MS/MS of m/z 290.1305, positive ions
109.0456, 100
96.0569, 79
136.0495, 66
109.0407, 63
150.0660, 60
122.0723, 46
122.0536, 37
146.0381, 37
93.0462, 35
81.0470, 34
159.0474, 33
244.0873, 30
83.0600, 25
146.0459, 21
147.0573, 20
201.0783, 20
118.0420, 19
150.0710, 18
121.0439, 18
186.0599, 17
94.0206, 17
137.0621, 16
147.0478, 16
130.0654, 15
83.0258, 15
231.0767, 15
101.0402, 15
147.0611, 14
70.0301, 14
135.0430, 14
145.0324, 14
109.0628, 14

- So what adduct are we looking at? [M+H]+
- Computed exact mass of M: 289.1227
- Identify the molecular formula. C15H16FN3O2
- Diagnostic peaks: 109.0456 = fluorobenzyl
- Functional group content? methoxy, benzene ring, morpholine, pyrimidine, aryl fluoride
- Best-matching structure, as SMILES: COc1ccnc(N2CCOC(c3ccc(F)cc3)C2)n1
- Instrument: Bruker timsTOF Pro 2
- Which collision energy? 60 eV
